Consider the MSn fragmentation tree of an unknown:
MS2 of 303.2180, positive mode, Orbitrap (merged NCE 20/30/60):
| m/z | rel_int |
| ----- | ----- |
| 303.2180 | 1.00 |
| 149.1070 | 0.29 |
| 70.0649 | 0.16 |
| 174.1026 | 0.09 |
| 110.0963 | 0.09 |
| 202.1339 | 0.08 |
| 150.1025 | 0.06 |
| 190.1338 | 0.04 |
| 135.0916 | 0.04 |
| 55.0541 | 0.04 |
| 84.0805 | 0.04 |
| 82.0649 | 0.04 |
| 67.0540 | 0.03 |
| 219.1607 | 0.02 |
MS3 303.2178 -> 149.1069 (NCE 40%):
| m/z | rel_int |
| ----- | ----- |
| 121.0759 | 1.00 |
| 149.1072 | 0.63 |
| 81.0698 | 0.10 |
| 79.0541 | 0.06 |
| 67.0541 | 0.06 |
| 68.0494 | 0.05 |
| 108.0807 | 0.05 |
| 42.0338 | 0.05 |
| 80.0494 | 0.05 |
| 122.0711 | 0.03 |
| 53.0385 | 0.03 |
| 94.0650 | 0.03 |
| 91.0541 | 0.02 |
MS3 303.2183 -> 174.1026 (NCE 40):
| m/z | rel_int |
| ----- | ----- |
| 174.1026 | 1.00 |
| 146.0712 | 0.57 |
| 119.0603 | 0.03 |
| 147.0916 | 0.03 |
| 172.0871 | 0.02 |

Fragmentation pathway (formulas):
C17H27N4O+ -(C8H14N2O)-> C9H13N2+
C17H27N4O+ -(C7H15NO)-> C10H12N3+
Question: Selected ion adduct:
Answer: [M+H]+
Question: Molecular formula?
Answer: C17H26N4O
Question: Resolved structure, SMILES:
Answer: c1nc2c(c(NC3CCN(C4CCOCC4)C3)n1)CCCC2
Question: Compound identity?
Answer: N-[1-(oxan-4-yl)pyrrolidin-3-yl]-5,6,7,8-tetrahydroquinazolin-4-amine
